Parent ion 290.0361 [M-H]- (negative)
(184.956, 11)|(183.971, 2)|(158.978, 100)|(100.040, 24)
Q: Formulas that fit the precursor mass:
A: C12H15Cl2NO3 (+1.6 ppm), C11H9N5O3S (+2.6 ppm), C9H14N3O4PS (-3.0 ppm), C14H5F4N3 (+4.9 ppm), C6H9F4N5O2S (+7.1 ppm); 49 CHNOPSFCl formulas within 10 ppm
Q: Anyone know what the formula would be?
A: C12H15Cl2NO3
Q: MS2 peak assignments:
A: 184.956 C8H3Cl2O-, 158.978 C7H5Cl2-, 100.040 C4H6NO2-
Q: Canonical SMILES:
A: CC(CO)(CO)NC(=O)Cc1cccc(Cl)c1Cl
Q: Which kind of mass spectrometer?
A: Bruker timsTOF Pro 2
Q: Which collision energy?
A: 40 eV
Q: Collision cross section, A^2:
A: 163.9
